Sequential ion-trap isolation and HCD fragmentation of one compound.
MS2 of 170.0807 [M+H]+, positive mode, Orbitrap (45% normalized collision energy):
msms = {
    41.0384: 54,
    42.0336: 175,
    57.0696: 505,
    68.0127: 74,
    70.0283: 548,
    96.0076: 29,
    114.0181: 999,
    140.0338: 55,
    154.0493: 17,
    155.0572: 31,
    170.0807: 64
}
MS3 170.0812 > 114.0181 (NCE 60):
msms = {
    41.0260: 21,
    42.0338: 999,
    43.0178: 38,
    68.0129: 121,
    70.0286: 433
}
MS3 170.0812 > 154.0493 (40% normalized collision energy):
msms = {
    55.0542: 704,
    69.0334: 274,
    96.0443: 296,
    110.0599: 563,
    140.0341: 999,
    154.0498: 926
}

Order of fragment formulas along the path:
C8H12NO3+ -(C4H8)-> C4H4NO3+
C8H12NO3+ -(CH4)-> C7H8NO3+
1. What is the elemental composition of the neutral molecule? C8H11NO3
2. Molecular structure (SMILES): CC(C)(C)c1ncc(C(=O)O)o1
